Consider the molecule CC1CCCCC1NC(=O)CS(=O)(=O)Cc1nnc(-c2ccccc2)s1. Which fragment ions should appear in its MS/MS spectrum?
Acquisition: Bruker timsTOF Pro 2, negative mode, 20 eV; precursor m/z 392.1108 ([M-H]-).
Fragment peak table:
160.036/0.034
175.034/0.107
189.049/0.752
253.011/0.930
392.111/1.000
CCS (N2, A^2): 192.0
